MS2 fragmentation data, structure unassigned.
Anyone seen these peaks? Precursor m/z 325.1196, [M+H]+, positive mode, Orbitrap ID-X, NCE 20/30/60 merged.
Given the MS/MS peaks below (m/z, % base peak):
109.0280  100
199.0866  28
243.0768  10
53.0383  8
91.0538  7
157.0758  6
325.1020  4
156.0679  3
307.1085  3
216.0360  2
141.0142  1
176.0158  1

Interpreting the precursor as [M+H]+ gives M = 325.1196 - 1.0073, i.e. 324.1123 Da.
Within 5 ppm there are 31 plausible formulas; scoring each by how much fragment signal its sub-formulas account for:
C9H21N6O3PS -3.2 ppm, 98%
C9H18FN6O4P +3.7 ppm, 98%
C18H16N2O4 +4.1 ppm, 98%
Coverage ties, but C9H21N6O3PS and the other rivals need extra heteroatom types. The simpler C18H16N2O4 is right (+4.1 ppm; RDBE 12).
Assigned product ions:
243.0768 C13H11N2O3+, loss of C5H6O
199.0866 C12H11N2O+, loss of C6H6O3
157.0758 C10H9N2+, loss of C8H8O4
109.0280 C6H5O2+, loss of C12H12N2O2
53.0383 C4H5+, loss of C14H12N2O4
What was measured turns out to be Cc1ccc(C(=O)Nc2ccccc2NC(=O)c2ccc(C)o2)o1, i.e. C18H16N2O4.
